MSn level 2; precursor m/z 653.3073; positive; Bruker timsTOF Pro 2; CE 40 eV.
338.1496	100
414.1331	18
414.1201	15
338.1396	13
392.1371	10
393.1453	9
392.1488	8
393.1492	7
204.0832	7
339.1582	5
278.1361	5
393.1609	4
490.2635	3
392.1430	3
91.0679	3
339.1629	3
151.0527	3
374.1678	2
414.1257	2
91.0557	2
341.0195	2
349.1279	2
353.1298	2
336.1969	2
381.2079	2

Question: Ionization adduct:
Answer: [2M+Na]+
Question: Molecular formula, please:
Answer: C17H21N3O3
Question: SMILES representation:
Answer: COc1ccc(NC(=O)N(Cc2ccco2)C2CCCC2)cn1
